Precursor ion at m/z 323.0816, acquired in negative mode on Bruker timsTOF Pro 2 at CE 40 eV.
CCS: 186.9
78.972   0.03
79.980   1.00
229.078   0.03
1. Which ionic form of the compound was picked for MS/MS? [M-H]-
2. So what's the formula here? C13H16N4O4S
3. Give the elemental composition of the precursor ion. C13H15N4O4S-
4. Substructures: amide, sulfonamide, pyridine, piperidine
5. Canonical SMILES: c1(C)noc2ncc(C(=O)N3CCCC(S(N)(=O)=O)C3)cc12
6. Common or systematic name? 1-{3-methyl-[1,2]oxazolo[5,4-b]pyridine-5-carbonyl}piperidine-3-sulfonamide
